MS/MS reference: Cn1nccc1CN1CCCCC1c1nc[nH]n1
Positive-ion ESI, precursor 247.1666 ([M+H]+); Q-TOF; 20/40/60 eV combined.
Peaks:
{84.0813, 6};{95.0611, 100};{123.0672, 3};{151.0989, 13};{165.1144, 4};{178.1348, 12};{247.1673, 23}
